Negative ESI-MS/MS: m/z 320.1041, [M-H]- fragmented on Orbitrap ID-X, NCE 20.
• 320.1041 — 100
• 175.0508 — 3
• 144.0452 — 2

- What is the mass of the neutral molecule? 321.1113
- Which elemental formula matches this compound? C18H15N3O3
- Connectivity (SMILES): c1cccc2[nH]c(=O)c(C(=O)Nc3cccc(C(=O)NC)c3)cc12
